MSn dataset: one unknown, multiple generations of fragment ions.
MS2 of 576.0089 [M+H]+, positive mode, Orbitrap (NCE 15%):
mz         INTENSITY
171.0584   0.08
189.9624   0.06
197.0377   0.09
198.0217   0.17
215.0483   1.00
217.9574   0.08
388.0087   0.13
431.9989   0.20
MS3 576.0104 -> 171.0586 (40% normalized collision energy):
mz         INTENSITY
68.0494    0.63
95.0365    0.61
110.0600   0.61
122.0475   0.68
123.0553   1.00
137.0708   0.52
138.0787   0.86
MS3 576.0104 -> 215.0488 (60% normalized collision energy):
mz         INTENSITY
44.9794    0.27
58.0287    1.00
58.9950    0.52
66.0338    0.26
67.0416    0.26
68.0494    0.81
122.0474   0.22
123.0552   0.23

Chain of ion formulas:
C17H18N7O8S4+ -(C9H7N5O5S3)-> C8H11N2O3S+
From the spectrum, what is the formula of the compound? C17H17N7O8S4
Structural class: Lactams / Beta lactams
Please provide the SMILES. COC1(NC(=O)C2SC(=C(C(N)=O)C(=O)O)S2)C(=O)N2C(C(=O)O)=C(CSc3nnnn3C)CSC21
Record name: cefotetan
